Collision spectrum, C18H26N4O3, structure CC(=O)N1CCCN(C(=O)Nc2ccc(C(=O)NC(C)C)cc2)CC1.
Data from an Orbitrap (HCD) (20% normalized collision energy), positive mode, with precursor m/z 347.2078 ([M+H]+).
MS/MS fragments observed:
above 30% of base peak: 288.1345 [C15H18N3O3+] | 5-30%: 146.0233 [C8H4NO2+]	127.0862 [C6H11N2O+]	143.1175 [C7H15N2O+] | below 5%: 246.1237 [C13H16N3O2+]
